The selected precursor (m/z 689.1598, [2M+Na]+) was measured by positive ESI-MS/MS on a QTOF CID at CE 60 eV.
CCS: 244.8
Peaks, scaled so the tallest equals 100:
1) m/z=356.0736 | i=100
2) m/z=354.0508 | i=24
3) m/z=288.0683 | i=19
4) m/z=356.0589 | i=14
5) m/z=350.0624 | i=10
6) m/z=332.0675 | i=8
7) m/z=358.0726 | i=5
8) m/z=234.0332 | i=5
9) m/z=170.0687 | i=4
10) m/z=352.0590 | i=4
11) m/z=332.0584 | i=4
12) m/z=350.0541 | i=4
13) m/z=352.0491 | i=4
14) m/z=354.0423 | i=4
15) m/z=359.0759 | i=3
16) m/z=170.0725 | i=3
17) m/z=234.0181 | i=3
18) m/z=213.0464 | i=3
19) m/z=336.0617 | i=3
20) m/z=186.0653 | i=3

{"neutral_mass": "333.0846", "formula": "C14H17F2NO4S", "rdbe": "6", "groups": "sulfonamide; benzene ring", "smiles": "CC1(C)Cc2cccc(S(=O)(=O)N3CC(OC(F)F)C3)c2O1"}
